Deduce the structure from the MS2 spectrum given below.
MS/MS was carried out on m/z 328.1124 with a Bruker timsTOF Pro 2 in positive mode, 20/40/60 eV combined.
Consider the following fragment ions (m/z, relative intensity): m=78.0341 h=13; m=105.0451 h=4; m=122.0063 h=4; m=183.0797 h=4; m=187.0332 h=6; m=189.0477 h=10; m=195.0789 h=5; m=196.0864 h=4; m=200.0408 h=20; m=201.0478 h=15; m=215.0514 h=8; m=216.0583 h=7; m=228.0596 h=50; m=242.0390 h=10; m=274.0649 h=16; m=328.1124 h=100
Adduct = [M+H]+
Formula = C17H17N3O2S
Smiles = O=C(COCC1CC1)Nc1c(-c2cccs2)nc2ccccn12
